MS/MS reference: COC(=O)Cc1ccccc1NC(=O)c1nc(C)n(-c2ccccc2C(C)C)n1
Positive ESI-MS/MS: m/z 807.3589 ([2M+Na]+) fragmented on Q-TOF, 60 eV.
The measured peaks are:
>30% at m/z 415.1748 [C22H24N4NaO3+].
5-30% at m/z 228.1139 [C13H14N3O+].
<5% at m/z 361.1658 [C21H21N4O2+].
